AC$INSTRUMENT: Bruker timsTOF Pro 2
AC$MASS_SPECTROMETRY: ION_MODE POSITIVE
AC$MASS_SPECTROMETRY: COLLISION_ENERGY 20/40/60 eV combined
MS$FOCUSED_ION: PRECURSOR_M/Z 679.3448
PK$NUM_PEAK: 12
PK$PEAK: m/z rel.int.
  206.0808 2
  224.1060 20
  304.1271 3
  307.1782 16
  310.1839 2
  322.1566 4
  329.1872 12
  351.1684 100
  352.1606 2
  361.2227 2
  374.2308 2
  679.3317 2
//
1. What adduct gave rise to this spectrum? [2M+Na]+
2. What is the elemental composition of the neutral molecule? C19H24N2O3
3. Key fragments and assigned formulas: 351.1684 C19H24N2NaO3+, 307.1782 C18H24N2NaO+, 224.1060 C15H14NO+
4. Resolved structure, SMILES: O=C(O)C1CCC(C(=O)N2CCCCc3ccccc32)N1C1CC1
5. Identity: 1-cyclopropyl-5-(2,3,4,5-tetrahydro-1H-1-benzazepine-1-carbonyl)pyrrolidine-2-carboxylic acid
